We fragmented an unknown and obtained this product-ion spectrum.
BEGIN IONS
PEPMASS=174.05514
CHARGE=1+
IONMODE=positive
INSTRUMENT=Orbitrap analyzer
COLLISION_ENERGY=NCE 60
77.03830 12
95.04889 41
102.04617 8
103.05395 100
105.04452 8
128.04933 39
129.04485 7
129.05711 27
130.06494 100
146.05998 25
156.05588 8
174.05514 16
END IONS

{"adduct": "[M+H]+", "neutral_losses": "CO (carbon monoxide) to 146.05998; CO2 (carbon dioxide) to 130.06494; CH2O2 (formic acid (or H2O + CO)) to 128.04933", "formula": "C10H7NO2", "smiles": "O=C(O)c1cccc2cnccc12", "name": "Isoquinoline-5-carboxylic acid"}
